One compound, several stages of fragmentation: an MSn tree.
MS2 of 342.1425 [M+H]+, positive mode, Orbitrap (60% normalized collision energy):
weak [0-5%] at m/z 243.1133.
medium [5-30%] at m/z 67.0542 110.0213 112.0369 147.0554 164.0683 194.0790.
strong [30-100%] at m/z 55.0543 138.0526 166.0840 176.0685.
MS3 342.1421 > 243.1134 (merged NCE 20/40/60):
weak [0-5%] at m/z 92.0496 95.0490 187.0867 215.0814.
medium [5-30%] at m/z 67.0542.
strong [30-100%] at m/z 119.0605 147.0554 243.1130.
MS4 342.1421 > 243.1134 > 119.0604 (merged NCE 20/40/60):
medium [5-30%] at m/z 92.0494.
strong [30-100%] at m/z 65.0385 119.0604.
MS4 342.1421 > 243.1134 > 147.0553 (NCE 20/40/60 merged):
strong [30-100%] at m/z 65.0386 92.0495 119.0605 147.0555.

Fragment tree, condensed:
C16H19F3N3O2+ -(C2H4F3N)-> C14H15N2O2+ -(C7H8O2)-> C7H7N2+
C16H19F3N3O2+ -(C2H4F3N)-> C14H15N2O2+ -(C6H8O)-> C8H7N2O+
- Which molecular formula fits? C16H18F3N3O2
- Compound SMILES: O=C1CN(C(=O)C2CCN(CC(F)(F)F)CC2)c2ccccc2N1
